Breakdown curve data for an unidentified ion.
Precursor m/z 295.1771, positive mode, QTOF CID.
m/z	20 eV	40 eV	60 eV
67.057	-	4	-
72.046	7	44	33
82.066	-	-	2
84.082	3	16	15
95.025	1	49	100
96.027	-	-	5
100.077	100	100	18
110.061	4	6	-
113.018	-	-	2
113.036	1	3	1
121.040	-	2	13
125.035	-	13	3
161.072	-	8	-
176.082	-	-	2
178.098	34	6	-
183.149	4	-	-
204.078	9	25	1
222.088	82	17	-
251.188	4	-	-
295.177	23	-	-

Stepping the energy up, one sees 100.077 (C5H10NO+) lose its lead to 95.025 (C4H3N2O+).
1. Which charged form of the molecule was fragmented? [M+H]+
2. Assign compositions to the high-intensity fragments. 222.088 C10H12N3O3+, 204.078 C10H10N3O2+, 178.098 C9H12N3O+, 125.035 C5H5N2O2+, 121.040 C6H5N2O+, 100.077 C5H10NO+, 95.025 C4H3N2O+, 84.082 C5H10N+
3. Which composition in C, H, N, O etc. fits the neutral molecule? C14H22N4O3
4. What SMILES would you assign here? CCN(CC)C(=O)N1CCC(n2ccc(C(=O)O)n2)CC1
